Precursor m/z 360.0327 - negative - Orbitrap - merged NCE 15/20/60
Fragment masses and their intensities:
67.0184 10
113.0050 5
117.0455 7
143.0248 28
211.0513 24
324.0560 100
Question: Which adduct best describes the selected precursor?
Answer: [M+Cl]-
Question: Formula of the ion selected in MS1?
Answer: C15H11ClN5O2S-
Question: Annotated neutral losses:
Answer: ClH (hydrogen chloride) to 324.0560
Question: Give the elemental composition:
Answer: C15H11N5O2S
Question: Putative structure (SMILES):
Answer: Cc1nnc2sc(-c3ccc(NC(=O)c4ccco4)cc3)nn12
